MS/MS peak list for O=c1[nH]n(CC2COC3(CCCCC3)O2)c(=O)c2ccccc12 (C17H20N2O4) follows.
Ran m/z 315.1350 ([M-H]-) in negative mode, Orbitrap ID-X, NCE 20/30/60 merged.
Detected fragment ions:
**++, 5 to 30%** 41.9980 [CNO-]	132.0446	134.0606	144.0444	162.0549	172.0391 [C10H6NO2-]	173.0708 [C10H9N2O-]	199.0498 [C11H7N2O2-]
**+++, over 30%** 146.0236 [C8H4NO2-]	160.0391 [C9H6NO2-]	188.0338 [C10H6NO3-]	189.0416 [C10H7NO3-]	190.0494 [C10H8NO3-]	217.0601 [C11H9N2O3-]	315.1329 [C17H19N2O4-]
